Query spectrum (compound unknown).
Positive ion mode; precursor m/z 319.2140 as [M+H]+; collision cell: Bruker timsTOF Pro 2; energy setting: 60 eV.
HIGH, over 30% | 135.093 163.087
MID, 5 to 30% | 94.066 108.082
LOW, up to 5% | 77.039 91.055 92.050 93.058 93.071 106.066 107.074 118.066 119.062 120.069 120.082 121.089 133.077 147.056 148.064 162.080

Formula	C17H26N4O2
Smiles	C(=O)(Nc1c(C)cc(C)nc1C)N1CCNC(=O)C1CC(C)C
